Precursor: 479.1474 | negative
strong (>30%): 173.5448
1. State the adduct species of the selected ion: [M+Cl]-
2. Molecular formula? C20H25ClN8O2
3. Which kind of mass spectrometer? Orbitrap ID-X
4. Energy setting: stepped or merged NCE 15/20/60
